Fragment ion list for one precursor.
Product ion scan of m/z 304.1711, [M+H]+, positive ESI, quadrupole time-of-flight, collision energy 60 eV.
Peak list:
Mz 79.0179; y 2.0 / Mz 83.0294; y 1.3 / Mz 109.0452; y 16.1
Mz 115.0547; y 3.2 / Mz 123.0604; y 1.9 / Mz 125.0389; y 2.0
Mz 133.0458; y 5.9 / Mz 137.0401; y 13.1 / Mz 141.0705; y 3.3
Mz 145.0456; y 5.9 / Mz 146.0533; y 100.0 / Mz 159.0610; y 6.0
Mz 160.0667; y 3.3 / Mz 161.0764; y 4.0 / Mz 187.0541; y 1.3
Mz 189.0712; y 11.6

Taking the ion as [M+H]+, the neutral mass is 304.1711 - 1.0073 = 303.1638 Da.
Note: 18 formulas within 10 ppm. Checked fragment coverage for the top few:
C18H22FNO2 +1.2 ppm, 97%
C8H20F3N7O2 +2.5 ppm, 18%
C21H21NO +5.0 ppm, 20%
C11H19F2N7O +6.3 ppm, 81%
Scoring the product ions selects C18H22FNO2 (mass error +1.2 ppm, RDBE 8).
Candidate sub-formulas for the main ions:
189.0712 C12H10FO+, loss of C6H13NO
159.0610 C11H8F+, loss of C7H15NO2
146.0533 C10H7F+, loss of C8H16NO2
133.0458 C9H6F+, loss of C9H17NO2
109.0452 C7H6F+, loss of C11H17NO2; fluorobenzyl
This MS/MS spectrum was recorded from C(c1ccc(-c2ccc(F)cc2C)o1)N1CC(C)C(CO)C1, which has the formula C18H22FNO2.
